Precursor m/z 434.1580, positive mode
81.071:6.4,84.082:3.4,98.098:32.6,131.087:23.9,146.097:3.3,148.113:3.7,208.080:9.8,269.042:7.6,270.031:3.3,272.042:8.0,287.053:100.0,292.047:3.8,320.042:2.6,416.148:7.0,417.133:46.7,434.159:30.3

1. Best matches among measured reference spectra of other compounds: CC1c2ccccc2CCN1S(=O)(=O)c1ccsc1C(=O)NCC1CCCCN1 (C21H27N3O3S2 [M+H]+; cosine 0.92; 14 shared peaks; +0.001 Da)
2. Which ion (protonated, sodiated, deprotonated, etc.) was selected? [M+H]+
3. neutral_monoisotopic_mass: 433.1494
4. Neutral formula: C21H27N3O3S2
5. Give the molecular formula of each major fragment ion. 417.133 C21H25N2O3S2+, 416.148 C21H26N3O2S2+, 292.047 C14H14NO2S2+, 272.042 C11H14NO3S2+, 208.080 C11H14NOS+, 131.087 C10H11+, 98.098 C6H12N+, 81.071 C6H9+
6. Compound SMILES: CC1Cc2ccccc2CN1S(=O)(=O)c1ccsc1C(=O)NCC1CCCCN1
7. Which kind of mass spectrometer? Bruker timsTOF Pro 2
8. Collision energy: 40 eV
9. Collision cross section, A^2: 196.2
